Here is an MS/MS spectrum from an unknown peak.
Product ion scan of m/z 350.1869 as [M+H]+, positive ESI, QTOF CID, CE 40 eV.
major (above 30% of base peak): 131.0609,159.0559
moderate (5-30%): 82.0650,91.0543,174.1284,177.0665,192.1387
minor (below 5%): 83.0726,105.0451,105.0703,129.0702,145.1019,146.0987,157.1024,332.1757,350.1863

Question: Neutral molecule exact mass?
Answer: 349.1790
Question: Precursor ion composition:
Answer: C21H24N3O2+
Question: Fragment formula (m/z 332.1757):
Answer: C21H22N3O+
Question: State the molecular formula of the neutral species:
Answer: C21H23N3O2
Question: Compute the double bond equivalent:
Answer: 12
Question: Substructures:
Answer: amide, alcohol, benzene ring, pyridine, piperidine, imidazole
Question: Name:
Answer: 1-[3-(hydroxymethyl)-3-phenylpiperidin-1-yl]-2-{imidazo[1,2-a]pyridin-2-yl}ethan-1-one
Question: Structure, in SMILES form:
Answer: c1cccc(C2(CO)CCCN(C(=O)Cc3cn4ccccc4n3)C2)c1
